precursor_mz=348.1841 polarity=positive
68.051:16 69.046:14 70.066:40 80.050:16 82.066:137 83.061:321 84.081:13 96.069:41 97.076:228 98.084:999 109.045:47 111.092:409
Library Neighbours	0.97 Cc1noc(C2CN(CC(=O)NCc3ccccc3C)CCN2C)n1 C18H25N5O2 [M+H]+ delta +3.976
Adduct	[M+H]+
Formula	C17H22FN5O2
Precursor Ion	C17H23FN5O2+
Fragments	111.092 C6H11N2+; 109.045 C7H6F+; 98.084 C5H10N2+; 97.076 C5H9N2+; 83.061 C4H7N2+; 82.066 C5H8N+; 70.066 C4H8N+
Rdbe	9
Smiles	Cc1noc(C2CN(CC(=O)NCc3ccccc3F)CCN2C)n1
Instrument	Bruker timsTOF Pro 2
Collision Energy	60 eV
Ccs	183.3
